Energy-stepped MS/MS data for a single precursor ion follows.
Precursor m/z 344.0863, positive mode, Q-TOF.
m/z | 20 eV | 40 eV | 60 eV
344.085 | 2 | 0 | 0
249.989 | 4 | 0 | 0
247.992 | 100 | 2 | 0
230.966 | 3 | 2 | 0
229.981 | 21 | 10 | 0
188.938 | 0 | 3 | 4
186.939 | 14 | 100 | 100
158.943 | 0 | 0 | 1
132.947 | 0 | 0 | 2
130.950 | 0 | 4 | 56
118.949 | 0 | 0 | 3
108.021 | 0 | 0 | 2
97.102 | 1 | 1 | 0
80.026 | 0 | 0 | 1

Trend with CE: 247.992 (C8H11BrNO3+) dominant early, 186.939 (C6H4BrO2+) dominant late.
{"adduct": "[M+H]+", "fragments": "247.992 C8H11BrNO3+, 229.981 C8H9BrNO2+, 186.939 C6H4BrO2+, 130.950 C4H4Br+", "formula": "C15H22BrNO3", "smiles": "Cc1cc(Br)oc1C(=O)NCCOC1CCCCCC1"}
